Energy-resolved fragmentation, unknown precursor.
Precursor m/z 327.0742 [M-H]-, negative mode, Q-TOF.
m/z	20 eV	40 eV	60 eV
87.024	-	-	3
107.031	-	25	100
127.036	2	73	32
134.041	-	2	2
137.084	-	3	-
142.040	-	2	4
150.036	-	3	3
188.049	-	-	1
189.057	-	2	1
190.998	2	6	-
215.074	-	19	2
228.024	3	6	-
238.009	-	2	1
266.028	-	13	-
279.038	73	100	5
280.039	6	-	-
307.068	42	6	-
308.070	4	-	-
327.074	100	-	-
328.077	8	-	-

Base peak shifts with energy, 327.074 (C13H13F2N4O2S-) first, then 107.031 (C7H4F-) at the top of the ramp.
FRAGMENTS: 307.068 C13H12FN4O2S-; 279.038 C11H8FN4O2S-; 266.028 C10H7FN4O2S-; 127.036 C7H5F2-; 107.031 C7H4F-
FORMULA: C13H14F2N4O2S
SMILES: Cc1cc(S(=O)(=O)Nc2nc3n(n2)CCCC3)c(F)cc1F
NAME: 2,4-difluoro-5-methyl-N-{5H,6H,7H,8H-[1,2,4]triazolo[1,5-a]pyridin-2-yl}benzene-1-sulfonamide
